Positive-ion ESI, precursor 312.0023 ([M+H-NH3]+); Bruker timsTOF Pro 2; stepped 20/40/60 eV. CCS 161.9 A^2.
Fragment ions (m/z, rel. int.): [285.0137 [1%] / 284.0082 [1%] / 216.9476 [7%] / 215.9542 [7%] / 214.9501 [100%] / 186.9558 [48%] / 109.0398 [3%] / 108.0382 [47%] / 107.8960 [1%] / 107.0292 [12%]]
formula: C13H14BrFN2O2
groups: amide; benzene ring; aryl fluoride; aryl bromide
smiles: Cc1c(Br)cc(F)cc1C(=O)NC1(C(N)=O)CCC1
